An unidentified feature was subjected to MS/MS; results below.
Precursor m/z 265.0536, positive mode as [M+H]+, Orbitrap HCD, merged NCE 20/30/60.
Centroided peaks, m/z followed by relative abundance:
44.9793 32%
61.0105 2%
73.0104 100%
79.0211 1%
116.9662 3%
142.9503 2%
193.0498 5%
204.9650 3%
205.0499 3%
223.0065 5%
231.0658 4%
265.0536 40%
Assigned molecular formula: C13H12O4S. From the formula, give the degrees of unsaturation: 8. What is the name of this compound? HSP27 inhibitor J2. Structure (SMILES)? Cc1cc(=O)c2c(O)cc(OCC3CS3)cc2o1.
